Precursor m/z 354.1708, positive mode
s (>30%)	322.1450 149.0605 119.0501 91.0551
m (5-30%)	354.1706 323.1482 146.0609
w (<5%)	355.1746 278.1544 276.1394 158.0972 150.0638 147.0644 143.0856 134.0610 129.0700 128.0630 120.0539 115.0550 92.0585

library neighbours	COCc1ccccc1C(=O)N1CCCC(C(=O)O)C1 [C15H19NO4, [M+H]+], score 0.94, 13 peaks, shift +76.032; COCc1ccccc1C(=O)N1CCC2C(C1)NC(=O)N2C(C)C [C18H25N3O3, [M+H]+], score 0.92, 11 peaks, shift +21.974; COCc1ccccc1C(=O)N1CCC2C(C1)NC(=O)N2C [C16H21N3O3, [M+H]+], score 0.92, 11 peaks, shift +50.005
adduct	[M+H]+
neutral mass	353.1627
formula	C21H23NO4
fragments	322.1450 C20H20NO3+; 149.0605 C9H9O2+; 146.0609 C9H8NO+; 119.0501 C8H7O+; 91.0551 C7H7+
rdbe	11
smiles	COCc1ccccc1C(=O)N1CCC(C(=O)O)(c2ccccc2)CC1
name	1-[2-(methoxymethyl)benzoyl]-4-phenylpiperidine-4-carboxylic acid
instrument	Bruker timsTOF Pro 2
collision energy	20/40/60 eV combined
ccs	184.6
